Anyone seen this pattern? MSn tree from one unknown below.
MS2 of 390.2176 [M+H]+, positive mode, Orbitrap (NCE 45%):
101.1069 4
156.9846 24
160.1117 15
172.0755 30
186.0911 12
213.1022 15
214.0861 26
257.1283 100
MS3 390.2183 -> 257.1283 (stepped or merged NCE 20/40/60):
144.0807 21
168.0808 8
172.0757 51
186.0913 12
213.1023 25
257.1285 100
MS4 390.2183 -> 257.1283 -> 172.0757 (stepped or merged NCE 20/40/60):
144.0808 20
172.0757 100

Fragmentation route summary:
C24H28N3O2+ -(C9H11N)-> C15H17N2O2+ -(C4H7NO)-> C11H10NO+
{"formula": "C24H27N3O2", "smiles": "Cc1ccc2cc(CCC(=O)NCCN3CCc4ccccc4C3)c(=O)[nH]c2c1", "name": "3-(2-HYDROXY-7-METHYLQUINOLIN-3-YL)-N-[2-(1,2,3,4-TETRAHYDROISOQUINOLIN-2-YL)ETHYL]PROPANAMIDE"}
